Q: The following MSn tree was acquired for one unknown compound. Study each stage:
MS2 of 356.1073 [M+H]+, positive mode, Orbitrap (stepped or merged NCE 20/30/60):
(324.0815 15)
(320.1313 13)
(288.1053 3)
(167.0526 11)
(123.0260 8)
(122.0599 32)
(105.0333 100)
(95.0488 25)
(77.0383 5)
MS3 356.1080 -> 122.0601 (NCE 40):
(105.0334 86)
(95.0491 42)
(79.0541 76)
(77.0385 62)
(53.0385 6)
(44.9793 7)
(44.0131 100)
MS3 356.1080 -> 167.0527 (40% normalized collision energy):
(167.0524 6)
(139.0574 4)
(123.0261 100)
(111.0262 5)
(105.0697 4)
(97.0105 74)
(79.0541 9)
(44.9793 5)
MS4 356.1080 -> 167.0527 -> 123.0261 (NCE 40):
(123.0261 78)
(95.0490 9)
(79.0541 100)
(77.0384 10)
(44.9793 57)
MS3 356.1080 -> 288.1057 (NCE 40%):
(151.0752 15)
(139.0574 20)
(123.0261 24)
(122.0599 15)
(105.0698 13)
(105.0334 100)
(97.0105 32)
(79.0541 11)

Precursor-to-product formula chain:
C17H23ClNO3S+ -(C10H15ClO2S)-> C7H8NO+
C17H23ClNO3S+ -(C8H12ClNO2)-> C9H11OS+ -(C2H4O)-> C7H7S+
C17H23ClNO3S+ -(CH5ClO)-> C16H18NO2S+
{"formula": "C17H22ClNO3S", "class": "Benzene and substituted derivatives / Benzoic acids and derivatives", "name": "methyl 5-(4-benzamido-3-chlorothiolan-2-yl)pentanoate", "smiles": "c1ccccc1C(=O)NC1CSC(CCCCC(=O)OC)C1Cl"}
